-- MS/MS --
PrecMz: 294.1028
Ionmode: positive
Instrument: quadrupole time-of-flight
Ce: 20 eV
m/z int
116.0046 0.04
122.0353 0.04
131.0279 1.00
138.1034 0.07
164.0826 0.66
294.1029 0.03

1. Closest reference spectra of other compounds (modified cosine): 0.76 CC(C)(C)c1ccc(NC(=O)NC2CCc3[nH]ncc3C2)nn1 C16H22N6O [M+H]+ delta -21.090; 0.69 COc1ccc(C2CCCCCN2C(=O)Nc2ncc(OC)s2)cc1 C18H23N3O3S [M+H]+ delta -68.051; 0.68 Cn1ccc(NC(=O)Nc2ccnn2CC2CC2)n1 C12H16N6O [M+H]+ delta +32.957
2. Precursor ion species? [M+H]+
3. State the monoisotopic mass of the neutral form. 293.0946
4. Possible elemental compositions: C12H21ClNO3P (+2.6 ppm), C12H15N5O2S (+3.0 ppm), C14H16ClN3O2 (+8.3 ppm), C7H13F2N9S (-9.4 ppm); 34 CHNOPSFCl formulas within 10 ppm
5. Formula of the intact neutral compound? C12H15N5O2S
6. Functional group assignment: methoxy, urea, pyrazole, thiazole
7. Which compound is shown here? 3-(5-methoxy-1,3-thiazol-2-yl)-1-[3-(2-methylcyclopropyl)-1H-pyrazol-5-yl]urea
8. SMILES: COc1cnc(NC(=O)Nc2cc(C3CC3C)n[nH]2)s1
